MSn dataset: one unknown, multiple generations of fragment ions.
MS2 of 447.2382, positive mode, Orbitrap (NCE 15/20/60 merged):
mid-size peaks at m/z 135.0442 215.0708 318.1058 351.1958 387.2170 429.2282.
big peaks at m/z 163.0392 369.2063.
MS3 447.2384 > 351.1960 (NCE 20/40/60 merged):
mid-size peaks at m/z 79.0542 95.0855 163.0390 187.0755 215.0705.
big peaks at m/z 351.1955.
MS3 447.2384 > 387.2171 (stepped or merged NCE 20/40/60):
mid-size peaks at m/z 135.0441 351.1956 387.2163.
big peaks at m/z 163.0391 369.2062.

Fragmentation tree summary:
C25H35O7+ -(C2H8O4)-> C23H27O3+
C25H35O7+ -(C2H4O2)-> C23H31O5+
ADDUCT	[M+H]+
FORMULA	C25H34O7
CLASS	Organoheterocyclic compounds > Benzofurans
SMILES	CC(=O)OC1C(O)CC2(C)C(CCC(C)C23Cc2c(O)cc(CO)c(C=O)c2O3)C1(C)C
REPORTED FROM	Stachybotrys chartarum
